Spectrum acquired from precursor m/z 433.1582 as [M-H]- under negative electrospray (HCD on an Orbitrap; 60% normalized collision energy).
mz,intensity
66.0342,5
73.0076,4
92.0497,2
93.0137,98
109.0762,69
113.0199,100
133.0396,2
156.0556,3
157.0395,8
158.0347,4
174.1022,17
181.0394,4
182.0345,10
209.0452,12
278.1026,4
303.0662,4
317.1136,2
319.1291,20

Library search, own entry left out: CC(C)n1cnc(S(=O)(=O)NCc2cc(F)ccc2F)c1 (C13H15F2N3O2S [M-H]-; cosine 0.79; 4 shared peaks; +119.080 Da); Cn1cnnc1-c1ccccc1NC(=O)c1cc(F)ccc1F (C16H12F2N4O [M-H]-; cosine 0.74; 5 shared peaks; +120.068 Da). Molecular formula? C23H20F2N6O. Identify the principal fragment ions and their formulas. 209.0452 C11H5N4O-, 113.0199 C6H3F2-, 109.0762 C6H9N2-, 93.0137 C6H2F-, 73.0076 C6H-. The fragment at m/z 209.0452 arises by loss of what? C12H14F2N2. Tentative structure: Cc1nn(-c2ccc(Nc3ccc(NC(=O)c4c(F)cccc4F)cc3)nn2)c(C)c1C.
